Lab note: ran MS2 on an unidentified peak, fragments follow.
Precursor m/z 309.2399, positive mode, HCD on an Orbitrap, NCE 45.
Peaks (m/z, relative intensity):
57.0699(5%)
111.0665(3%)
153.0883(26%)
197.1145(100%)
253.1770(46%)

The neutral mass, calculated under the [M+H]+ assumption, is 309.2399 - 1.0073 = 308.2326 Da.
Taking C15H28N6O from the 6 candidates at 5 ppm (+0.5 ppm error, RDBE 5).
What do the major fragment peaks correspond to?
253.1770 C11H21N6O+, loss of butene (C4H8)
197.1145 C7H13N6O+, loss of C8H16
57.0699 C4H9+, loss of C11H20N6O; butyl cation
The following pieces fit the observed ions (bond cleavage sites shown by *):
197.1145 *Nc1nc(N*)nc(N2CCOCC2)n1
Note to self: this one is CCC(C)Nc1nc(NC(C)(C)C)nc(N2CCOCC2)n1, C15H28N6O.
